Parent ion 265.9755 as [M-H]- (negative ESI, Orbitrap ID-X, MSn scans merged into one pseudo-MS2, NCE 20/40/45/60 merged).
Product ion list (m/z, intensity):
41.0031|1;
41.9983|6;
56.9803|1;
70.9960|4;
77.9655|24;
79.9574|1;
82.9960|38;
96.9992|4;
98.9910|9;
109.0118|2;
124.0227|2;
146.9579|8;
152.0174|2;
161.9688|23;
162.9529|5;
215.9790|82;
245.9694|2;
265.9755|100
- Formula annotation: C8H7F2NO3S2
- Canonical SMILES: O=C(NS(=O)(=O)c1cccs1)C1CC1(F)F
